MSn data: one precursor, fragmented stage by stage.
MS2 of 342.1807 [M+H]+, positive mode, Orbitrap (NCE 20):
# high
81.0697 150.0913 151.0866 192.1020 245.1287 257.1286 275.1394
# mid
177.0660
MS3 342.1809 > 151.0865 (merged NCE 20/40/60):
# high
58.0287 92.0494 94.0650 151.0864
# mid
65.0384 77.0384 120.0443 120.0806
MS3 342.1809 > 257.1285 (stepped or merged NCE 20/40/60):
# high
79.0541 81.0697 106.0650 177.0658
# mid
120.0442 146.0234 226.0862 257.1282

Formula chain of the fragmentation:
C19H24N3O3+ -(C11H13NO2)-> C8H11N2O+
C19H24N3O3+ -(C4H7NO)-> C15H17N2O2+
{"formula": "C19H23N3O3", "smiles": "CNC(=O)c1cccc(NC(=O)CC2(n3cccc3)CCOCC2)c1"}
